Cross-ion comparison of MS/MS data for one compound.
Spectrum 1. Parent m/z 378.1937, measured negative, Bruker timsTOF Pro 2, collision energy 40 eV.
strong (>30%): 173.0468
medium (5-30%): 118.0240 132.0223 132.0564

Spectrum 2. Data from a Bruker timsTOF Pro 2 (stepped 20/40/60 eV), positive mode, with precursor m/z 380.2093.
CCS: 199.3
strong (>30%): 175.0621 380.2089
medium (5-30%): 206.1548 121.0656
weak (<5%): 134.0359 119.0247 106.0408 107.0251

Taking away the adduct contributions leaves 379.2010 from 378.1937 as [M-H]-; 379.2020 from 380.2093 as [M+H]+.
FORMULA: C21H25N5O2
FRAGMENTS: from the [M-H]- precursor, 173.0468 C8H5N4O-, 132.0564 C7H6N3-
SMILES: COc1ccc(C2CCCCCN2C(=O)Nc2ccc3nc(C)nn3c2)cc1
NAME: 2-(4-methoxyphenyl)-N-{2-methyl-[1,2,4]triazolo[1,5-a]pyridin-6-yl}azepane-1-carboxamide
